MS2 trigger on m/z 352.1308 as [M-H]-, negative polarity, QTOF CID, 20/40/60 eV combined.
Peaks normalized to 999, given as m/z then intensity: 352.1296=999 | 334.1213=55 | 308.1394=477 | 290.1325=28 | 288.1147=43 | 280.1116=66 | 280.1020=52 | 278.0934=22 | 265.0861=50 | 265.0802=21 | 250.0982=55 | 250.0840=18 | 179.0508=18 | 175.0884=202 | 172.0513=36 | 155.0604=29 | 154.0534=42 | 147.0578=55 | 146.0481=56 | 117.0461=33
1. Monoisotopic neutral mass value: 353.1376
2. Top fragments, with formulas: 334.1213 C19H16N3O3-; 280.1116 C16H14N3O2-; 175.0884 C10H11N2O-
3. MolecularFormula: C19H19N3O4
4. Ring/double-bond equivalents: 12
5. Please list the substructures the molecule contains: carboxylic acid, amide, lactam, aniline nitrogen, benzene ring
6. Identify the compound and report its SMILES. CN1CCC(=O)Nc2cc(C(=O)NCc3ccc(C(=O)O)cc3)ccc21
7. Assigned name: 4-{[(1-methyl-4-oxo-2,3,4,5-tetrahydro-1H-1,5-benzodiazepin-7-yl)formamido]methyl}benzoic acid
